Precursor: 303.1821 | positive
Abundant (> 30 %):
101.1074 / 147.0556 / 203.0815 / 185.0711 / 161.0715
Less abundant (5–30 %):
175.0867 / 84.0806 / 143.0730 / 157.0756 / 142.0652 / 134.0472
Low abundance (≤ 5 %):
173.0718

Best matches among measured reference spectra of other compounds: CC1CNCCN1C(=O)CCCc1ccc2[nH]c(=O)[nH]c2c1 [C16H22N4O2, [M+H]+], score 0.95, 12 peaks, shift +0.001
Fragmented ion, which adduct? [M+H]+
Calculate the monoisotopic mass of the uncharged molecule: 302.1743
Formulas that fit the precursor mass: C16H22N4O2 (+1.8 ppm), C16H30OS2 (+3.4 ppm), C14H27N2O3P (-3.7 ppm), C9H19FN10O (+6.9 ppm); 16 CHNOPSFCl formulas within 10 ppm
Give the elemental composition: C16H22N4O2
Which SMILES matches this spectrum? CC1CN(C(=O)CCCc2ccc3[nH]c(=O)[nH]c3c2)CCN1
Which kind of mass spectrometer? Bruker timsTOF Pro 2
Which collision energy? 40 eV
Collision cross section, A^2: 168.0
